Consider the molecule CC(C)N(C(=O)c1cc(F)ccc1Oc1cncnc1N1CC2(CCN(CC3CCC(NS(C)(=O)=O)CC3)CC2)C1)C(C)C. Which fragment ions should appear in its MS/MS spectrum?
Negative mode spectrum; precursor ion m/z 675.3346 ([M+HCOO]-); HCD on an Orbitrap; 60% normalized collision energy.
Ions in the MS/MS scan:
mz <- c(63.962, 64.970, 78.985, 93.996, 109.028, 122.036, 174.059, 230.036, 285.163, 287.094, 313.146, 440.245)
h <- c(92, 53, 21, 46, 30, 20, 35, 50, 21, 100, 17, 62)
assignment <- c("O2S-", "HO2S-", "CH3O2S-", "CH4NO2S-", NA, "C5H4N3O-", "C7H12NO2S-", NA, "C14H25N2O2S-", NA, NA, NA)
